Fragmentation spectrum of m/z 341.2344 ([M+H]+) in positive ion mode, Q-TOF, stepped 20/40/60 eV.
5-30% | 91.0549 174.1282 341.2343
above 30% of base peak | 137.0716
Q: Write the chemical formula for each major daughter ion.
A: 174.1282 C12H16N+, 137.0716 C7H9N2O+, 91.0549 C7H7+
Q: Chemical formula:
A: C20H28N4O
Q: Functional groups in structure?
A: amide; tertiary amine; benzene ring; piperidine; pyrazole
Q: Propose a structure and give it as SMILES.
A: O=C(c1c(C)nn(C)c1C)N(C)C1CCN(Cc2ccccc2)CC1
